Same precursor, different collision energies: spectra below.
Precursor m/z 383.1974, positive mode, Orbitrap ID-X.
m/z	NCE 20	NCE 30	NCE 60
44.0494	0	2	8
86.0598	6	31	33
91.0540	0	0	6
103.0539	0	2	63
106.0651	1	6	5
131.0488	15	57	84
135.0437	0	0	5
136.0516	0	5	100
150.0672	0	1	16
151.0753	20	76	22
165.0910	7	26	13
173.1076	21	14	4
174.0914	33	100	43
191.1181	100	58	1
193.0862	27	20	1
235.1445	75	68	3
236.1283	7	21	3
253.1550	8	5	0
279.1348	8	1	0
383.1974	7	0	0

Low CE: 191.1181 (C11H15N2O+) most intense. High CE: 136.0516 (C8H8O2+) most intense.
adduct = [M+H]+
fragments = 236.1283 C13H18NO3+, 235.1445 C13H19N2O2+, 193.0862 C11H13O3+, 191.1181 C11H15N2O+, 174.0914 C11H12NO+, 173.1076 C11H13N2+, 165.0910 C10H13O2+, 151.0753 C9H11O2+
formula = C22H26N2O4
smiles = COc1cccc(CCC(=O)N2CCNC(=O)CC2c2ccccc2)c1OC
